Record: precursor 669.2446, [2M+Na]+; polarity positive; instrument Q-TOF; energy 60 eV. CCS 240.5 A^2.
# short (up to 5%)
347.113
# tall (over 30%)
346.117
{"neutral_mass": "323.1270", "formula": "C18H17N3O3", "precursor_ion": "C36H34N6NaO6+"}
